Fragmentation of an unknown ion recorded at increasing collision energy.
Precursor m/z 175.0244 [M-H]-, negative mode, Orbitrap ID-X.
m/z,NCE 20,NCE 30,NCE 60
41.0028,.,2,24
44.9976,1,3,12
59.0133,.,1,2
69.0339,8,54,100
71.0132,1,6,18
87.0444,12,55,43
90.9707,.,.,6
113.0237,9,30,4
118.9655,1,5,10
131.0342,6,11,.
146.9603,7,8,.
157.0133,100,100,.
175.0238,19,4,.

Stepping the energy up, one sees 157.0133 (C6H5O5-) lose its lead to 69.0339 (C4H5O-).
Major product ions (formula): 157.0133 C6H5O5-, 131.0342 C5H7O4-, 113.0237 C5H5O3-, 87.0444 C4H7O2-, 71.0132 C3H3O2-, 69.0339 C4H5O-, 44.9976 CHO2-, 41.0028 C2HO-
Best-fit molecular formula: C6H8O6
What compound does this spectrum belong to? Tricarballylic acid
Tentative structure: OC(=O)CC(CC(=O)O)C(=O)O
